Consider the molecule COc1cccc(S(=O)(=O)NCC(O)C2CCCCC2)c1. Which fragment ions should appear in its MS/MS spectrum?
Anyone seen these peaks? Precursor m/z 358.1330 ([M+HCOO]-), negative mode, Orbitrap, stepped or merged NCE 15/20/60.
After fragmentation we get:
312.1276	100	C15H22NO4S-
186.0220	58	C7H8NO3S-
171.0114	28	C7H7O3S-
170.9992	4	C6H5NO3S-
123.0444	3
122.0604	4
63.9618	3	O2S-
